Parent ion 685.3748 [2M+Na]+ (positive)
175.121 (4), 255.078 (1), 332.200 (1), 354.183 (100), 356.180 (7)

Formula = C15H29N3O3S
Precursor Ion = C30H58N6NaO6S2+
Smiles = C1(C)CCCN(S(=O)(=O)NCCNC(=O)CC2CCCC2)C1
Instrument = Bruker timsTOF Pro 2
Collision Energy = 40 eV
Ccs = 262.8
